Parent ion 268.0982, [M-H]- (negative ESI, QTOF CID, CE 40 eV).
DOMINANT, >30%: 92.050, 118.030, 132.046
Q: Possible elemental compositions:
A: C16H15NO3 (+1.1 ppm), C11H15F4NO2 (+5.9 ppm), C9H20FN3OS2 (+8.5 ppm), C9H20NO6P (+9.9 ppm); 22 CHNOPSFCl formulas within 10 ppm
Q: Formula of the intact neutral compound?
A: C16H15NO3
Q: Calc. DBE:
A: 10
Q: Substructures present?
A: carboxylic acid; amide; benzene ring
Q: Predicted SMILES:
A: c1cc(NC(=O)Cc2ccc(C)cc2)ccc1C(=O)O
